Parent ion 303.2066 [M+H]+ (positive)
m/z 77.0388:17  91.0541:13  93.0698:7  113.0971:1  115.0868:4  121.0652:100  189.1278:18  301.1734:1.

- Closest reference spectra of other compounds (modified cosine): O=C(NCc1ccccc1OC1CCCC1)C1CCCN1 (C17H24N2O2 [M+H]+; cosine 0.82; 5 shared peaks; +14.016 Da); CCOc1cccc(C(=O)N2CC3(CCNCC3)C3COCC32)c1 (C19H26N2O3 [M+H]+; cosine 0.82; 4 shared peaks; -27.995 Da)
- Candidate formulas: C18H26N2O2 (-0.3 ppm), C13H26F4N2O (+4.0 ppm), C15H27FN2O3 (-4.1 ppm), C16H31O3P (-5.8 ppm), C17H31ClO2 (-6.4 ppm); 11 CHNOPSFCl formulas within 10 ppm
- Formula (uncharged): C18H26N2O2
- Which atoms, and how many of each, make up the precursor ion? C18H27N2O2+
- Identify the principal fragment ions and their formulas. 189.1278 C13H17O+; 121.0652 C8H9O+; 93.0698 C7H9+; 91.0541 C7H7+; 77.0388 C6H5+
- Notable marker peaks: 91.0541 = benzyl/tropylium; 77.0388 = phenyl
- Please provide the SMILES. Cc1ccc(CNC(=O)CNC2CC2)c(OC2CCCC2)c1
- Which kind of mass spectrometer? Bruker timsTOF Pro 2
- Which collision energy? 20/40/60 eV combined
- Collision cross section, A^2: 183.2
